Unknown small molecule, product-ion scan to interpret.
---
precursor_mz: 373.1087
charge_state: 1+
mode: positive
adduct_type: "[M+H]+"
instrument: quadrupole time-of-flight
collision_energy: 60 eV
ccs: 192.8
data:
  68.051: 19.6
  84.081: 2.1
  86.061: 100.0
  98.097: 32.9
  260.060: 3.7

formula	C17H22Cl2N2O3
smiles	O=C(C1CC(O)CN1)N1CCC(COc2cc(Cl)cc(Cl)c2)CC1
name	5-{4-[(3,5-dichlorophenoxy)methyl]piperidine-1-carbonyl}pyrrolidin-3-ol
